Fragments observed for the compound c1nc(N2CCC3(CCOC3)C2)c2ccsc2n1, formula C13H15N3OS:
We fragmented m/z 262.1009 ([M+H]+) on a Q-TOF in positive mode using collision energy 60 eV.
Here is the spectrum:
<MZ>262.1014 164.0285 152.0281 151.0332 137.0176 135.0020 125.0173 124.0096 110.0067 108.9985 107.9912 77.0396</MZ>
<rel>2 100 5 3 42 58 2 3 35 3 5 3</rel>
<annotation>"C13H16N3OS+" "C7H6N3S+" "C6H6N3S+" "" "C6H5N2S+" "C6H3N2S+" "" "" "" "" "" "C6H5+"</annotation>
